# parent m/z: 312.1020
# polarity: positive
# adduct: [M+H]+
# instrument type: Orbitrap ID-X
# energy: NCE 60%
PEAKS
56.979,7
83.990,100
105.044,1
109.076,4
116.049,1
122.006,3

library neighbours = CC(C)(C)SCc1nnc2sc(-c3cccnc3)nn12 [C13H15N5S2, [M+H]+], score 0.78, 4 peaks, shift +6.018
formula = C14H13N7S
fragments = 109.076 C6H9N2+
groups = pyridine, pyrazole
smiles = c1(C)cc(C)nn1Cc1nnc2sc(-c3ccncc3)nn12
